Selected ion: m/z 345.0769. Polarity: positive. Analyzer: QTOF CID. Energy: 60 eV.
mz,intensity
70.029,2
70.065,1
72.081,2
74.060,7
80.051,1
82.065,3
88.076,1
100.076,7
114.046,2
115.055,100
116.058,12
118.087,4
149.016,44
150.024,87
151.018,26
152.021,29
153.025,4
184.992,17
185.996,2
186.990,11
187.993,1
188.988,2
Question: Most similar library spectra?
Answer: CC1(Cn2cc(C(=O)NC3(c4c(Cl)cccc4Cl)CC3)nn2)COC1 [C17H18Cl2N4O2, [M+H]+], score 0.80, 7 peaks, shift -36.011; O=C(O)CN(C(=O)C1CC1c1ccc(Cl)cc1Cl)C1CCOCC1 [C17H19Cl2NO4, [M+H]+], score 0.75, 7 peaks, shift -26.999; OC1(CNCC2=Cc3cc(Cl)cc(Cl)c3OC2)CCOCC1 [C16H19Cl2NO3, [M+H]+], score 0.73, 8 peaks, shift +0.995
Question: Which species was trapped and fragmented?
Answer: [M+H]+
Question: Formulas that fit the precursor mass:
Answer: C15H18Cl2N2O3 (+0.5 ppm), C11H10F2N6O5 (+4.5 ppm), C11H8N10O4 (-9.8 ppm); 116 CHNOPSFCl formulas within 10 ppm
Question: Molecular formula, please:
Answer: C15H18Cl2N2O3
Question: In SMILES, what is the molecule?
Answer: O=C(NC1CCc2c1ccc(Cl)c2Cl)N1CCOC(CO)C1
